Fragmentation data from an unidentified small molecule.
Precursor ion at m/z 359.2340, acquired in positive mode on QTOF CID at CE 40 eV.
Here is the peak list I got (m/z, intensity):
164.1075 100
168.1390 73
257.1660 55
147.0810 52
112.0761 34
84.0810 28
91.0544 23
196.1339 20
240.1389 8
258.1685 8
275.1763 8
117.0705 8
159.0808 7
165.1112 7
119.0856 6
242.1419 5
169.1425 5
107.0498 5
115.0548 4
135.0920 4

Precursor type [M+H]+; M(neutral) = 359.2340 - 1.0073 = 358.2267 Da.
At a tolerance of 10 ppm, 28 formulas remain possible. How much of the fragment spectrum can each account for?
C14H30N8OS +1.1 ppm, 78%
C21H30N2O3 +3.0 ppm, 96%
C15H31N6O2P +5.9 ppm, 93%
C16H28F2N6O -7.1 ppm, 75%
C14H27FN8O2 +7.3 ppm, 95%
C21H30N2O3 was retained as the molecular formula: +3.0 ppm, RDBE 8, best fragment agreement.
Annotated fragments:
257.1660 C16H21N2O+, loss of C5H10O2
240.1389 C16H18NO+, loss of C5H13NO2
196.1339 C11H18NO2+, loss of C10H13NO
168.1390 C10H18NO+, loss of C11H13NO2
164.1075 C10H14NO+, loss of C11H17NO2
147.0810 C10H11O+, loss of C11H20N2O2
112.0761 C6H10NO+, loss of C15H21NO2
91.0544 C7H7+, loss of C14H24N2O3
84.0810 C5H10N+, loss of C16H21NO3; tetrahydropyridinium (piperidine type)
Cleavage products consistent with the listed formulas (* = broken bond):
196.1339 *C(=O)C1CCCN(C(=O)C(C)(C)C)C1
168.1390 *C1CCCN(C(=O)C(C)(C)C)C1
164.1075 *NC1(c2cccc(OC)c2)CC1
147.0810 *C1(c2cccc(OC)c2)CC1
Confirmed: COc1cccc(C2(NC(=O)C3CCCN(C(=O)C(C)(C)C)C3)CC2)c1 (C21H30N2O3).
